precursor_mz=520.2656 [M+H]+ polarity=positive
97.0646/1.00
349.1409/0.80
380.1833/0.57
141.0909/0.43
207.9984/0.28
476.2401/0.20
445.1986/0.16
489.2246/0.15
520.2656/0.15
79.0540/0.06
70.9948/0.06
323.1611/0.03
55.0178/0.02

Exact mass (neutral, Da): 519.2594
Q: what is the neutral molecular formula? C27H33N7O4
Assign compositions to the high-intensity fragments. 380.1833 C19H22N7O2+; 349.1409 C18H17N6O2+; 97.0646 C6H9O+
Chemotaxonomic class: N-phenylureas
Structure, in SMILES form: CNC(=O)Nc1ccc(-c2nc(N3CC4CCC(C3)O4)c3cnn(C4CCC5(CC4)OCCO5)c3n2)cc1
Instrument: Orbitrap ID-X
Collision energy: NCE 45%
